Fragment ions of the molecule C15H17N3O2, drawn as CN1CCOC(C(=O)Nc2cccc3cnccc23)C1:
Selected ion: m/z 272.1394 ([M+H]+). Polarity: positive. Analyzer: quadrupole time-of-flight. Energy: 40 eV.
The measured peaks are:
Peak m/z	norm. int. %	ion
171.0561	100	C10H7N2O+
100.0768	38	C5H10NO+
145.0769	37	C9H9N2+
157.0768	27	C10H9N2+
130.0660	7	C9H8N+
272.1399	7	C15H18N3O2+
169.0769	6	C11H9N2+
144.0685	5	C9H8N2+
143.0745	4
72.0821	4	C4H10N+
70.0663	4	C4H8N+
184.0885	4	C11H10N3+
